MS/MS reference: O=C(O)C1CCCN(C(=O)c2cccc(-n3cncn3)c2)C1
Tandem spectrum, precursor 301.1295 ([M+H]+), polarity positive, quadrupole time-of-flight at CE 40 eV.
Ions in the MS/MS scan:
# HIGH (30-100%)
144.057 [C8H6N3+] / 145.042 / 172.051 [C9H6N3O+]
# MID (5-30%)
90.034 [C6H4N+] / 117.046
# LOW (0-5%)
190.062
CCS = 171.4
